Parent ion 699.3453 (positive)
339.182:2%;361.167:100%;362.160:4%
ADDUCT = [2M+Na]+
FORMULA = C16H26N4O2S
INSTRUMENT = Bruker timsTOF Pro 2
COLLISION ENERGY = 40 eV
CCS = 262.5
